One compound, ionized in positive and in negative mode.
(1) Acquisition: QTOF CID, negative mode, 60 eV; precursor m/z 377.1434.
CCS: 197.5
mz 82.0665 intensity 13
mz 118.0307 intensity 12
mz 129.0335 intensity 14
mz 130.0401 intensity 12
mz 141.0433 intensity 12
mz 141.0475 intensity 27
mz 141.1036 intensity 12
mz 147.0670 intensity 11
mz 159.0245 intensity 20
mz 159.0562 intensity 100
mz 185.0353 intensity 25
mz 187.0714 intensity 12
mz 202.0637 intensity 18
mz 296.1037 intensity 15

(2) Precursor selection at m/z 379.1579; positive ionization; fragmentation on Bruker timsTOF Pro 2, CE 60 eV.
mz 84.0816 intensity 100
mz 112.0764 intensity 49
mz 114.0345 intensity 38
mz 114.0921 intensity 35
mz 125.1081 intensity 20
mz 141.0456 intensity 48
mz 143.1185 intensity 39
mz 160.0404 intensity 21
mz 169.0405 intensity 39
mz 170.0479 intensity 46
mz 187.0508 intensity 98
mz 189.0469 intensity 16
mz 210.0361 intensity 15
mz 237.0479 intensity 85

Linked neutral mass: 378.1507 from 377.1434 as [M-H]-, 378.1506 from 379.1579 as [M+H]+
formula: C18H20F2N4O3
fragments: from the [M+H]+ precursor, 237.0479 C11H7F2N2O2+, 187.0508 C10H7N2O2+, 170.0479 C10H6N2O+, 112.0764 C6H10NO+, 84.0816 C5H10N+
smiles: CNC(=O)C1CCCN(C(=O)c2c[nH]nc2-c2cccc(OC(F)F)c2)C1
